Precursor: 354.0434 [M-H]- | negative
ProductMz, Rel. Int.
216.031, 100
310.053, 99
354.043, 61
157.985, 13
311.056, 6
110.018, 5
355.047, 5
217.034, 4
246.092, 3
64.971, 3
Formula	C13H13F4NO4S
Fragments	310.053 C12H12F4NO2S-, 216.031 C6H9F3NO2S-, 157.985 C6H3FO2S-
Smiles	O=C(O)c1ccc(F)c(S(=O)(=O)N2CCCC(C(F)(F)F)C2)c1
Instrument	Bruker timsTOF Pro 2
Collision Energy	stepped 20/40/60 eV
Ccs	172.8
